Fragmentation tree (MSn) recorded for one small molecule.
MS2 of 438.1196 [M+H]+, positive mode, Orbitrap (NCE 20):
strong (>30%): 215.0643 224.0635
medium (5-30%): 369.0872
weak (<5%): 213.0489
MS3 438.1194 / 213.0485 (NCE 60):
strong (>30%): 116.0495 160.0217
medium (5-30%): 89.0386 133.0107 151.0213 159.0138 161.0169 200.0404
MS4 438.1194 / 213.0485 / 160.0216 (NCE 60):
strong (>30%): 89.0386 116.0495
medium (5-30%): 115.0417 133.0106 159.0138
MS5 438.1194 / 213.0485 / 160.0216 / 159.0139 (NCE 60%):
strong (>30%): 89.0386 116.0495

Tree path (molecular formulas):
C22H18F2N5OS+, minus C10H9F2N3O gives C12H9N2S+, minus C3H3N gives C9H6NS+, minus H gives C9H5NS+
Question: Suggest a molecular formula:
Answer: C22H17F2N5OS
Question: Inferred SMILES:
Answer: CC(c1nc(-c2ccc(C#N)cc2)cs1)C(O)(Cn1cncn1)c1ccc(F)cc1F
Question: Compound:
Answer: Ravuconazole
